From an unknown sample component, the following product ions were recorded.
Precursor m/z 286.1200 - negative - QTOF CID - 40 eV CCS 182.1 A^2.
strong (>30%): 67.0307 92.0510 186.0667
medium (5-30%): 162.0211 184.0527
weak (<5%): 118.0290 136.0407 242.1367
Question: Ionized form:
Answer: [M-H]-
Question: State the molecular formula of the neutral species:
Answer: C15H17N3O3
Question: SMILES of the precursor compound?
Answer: CC(C)(C)n1cc(C(=O)Nc2ccc(C(=O)O)cc2)cn1
